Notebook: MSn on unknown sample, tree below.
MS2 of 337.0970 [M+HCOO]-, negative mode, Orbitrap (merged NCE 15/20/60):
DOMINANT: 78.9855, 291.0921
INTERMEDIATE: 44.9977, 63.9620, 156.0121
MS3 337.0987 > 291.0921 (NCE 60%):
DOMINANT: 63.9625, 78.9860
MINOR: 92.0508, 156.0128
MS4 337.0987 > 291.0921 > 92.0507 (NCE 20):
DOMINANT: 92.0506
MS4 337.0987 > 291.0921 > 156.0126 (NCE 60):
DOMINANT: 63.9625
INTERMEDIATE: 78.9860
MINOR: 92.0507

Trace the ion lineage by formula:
C14H17N4O4S- -(CH2O2)-> C13H15N4O2S- -(C7H9N3O2S)-> C6H6N-
C14H17N4O4S- -(CH2O2)-> C13H15N4O2S- -(C7H9N3)-> C6H6NO2S-
Formula	C13H16N4O2S
Smiles	CCc1cc(NCc2ccc(S(C)(=O)=O)nc2)ncn1
